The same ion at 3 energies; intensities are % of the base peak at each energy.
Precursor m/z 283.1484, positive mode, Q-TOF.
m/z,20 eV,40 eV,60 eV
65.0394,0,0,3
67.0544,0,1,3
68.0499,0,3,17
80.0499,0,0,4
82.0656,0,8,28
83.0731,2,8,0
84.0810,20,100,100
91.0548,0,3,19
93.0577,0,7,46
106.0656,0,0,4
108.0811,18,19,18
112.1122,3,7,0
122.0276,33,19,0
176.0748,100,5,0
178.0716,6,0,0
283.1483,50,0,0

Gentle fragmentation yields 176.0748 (C7H14NO2S+) as the main ion, while stronger fragmentation makes 84.0810 (C5H10N+) the main ion.
{"adduct": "[M+H]+", "fragments": "176.0748 C7H14NO2S+; 122.0276 C3H8NO2S+; 108.0811 C7H10N+; 93.0577 C6H7N+; 91.0548 C7H7+; 84.0810 C5H10N+; 82.0656 C5H8N+; 68.0499 C4H6N+", "formula": "C14H22N2O2S", "smiles": "CCS(=O)(=O)N1CCC(Nc2ccc(C)cc2)CC1"}
